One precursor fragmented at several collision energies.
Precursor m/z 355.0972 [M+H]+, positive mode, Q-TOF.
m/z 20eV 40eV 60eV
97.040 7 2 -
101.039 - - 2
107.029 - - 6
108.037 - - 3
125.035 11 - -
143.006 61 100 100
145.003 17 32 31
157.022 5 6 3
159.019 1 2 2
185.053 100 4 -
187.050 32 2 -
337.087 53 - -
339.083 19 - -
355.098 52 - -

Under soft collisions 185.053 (C10H11ClF+) leads; under hard collisions 143.006 (C7H5ClF+) leads.
Which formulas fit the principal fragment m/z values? 337.087 C15H15ClFN4O2+, 185.053 C10H11ClF+, 143.006 C7H5ClF+. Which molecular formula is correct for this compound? C15H16ClFN4O3. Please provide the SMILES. CC(C)C(NC(=O)Cn1cc(C(=O)O)nn1)c1ccc(Cl)cc1F. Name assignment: 1-({[1-(4-chloro-2-fluorophenyl)-2-methylpropyl]carbamoyl}methyl)-1H-1,2,3-triazole-4-carboxylic acid.
